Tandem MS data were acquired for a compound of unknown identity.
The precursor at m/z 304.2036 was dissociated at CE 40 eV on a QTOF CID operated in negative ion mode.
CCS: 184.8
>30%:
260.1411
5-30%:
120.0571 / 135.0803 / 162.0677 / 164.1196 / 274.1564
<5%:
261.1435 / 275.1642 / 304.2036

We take [M-H]-, so the intact neutral weighs 304.2036 + 1.0073 = 305.2109 Da.
Within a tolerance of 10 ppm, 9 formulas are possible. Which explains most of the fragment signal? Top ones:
C10H27N9S -0.4 ppm, 85%
C17H27N3O2 +1.8 ppm, 97%
C12H28ClN7 +4.6 ppm, 75%
C15H26F3N3 +9.8 ppm, 14%
Fragment-based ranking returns C17H27N3O2; error = +1.8 ppm, RDBE = 6.
Fragment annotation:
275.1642 C15H21N3O2-, loss of C2H5
274.1564 C15H20N3O2-, loss of C2H6
260.1411 C14H18N3O2-, loss of C3H8
164.1196 C9H14N3-, loss of C8H12O2
162.0677 C8H8N3O-, loss of C9H18O
The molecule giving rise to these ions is CCN(CC)c1ccc(NC(=O)C2CCOC2C(C)C)cn1 (C17H27N3O2).
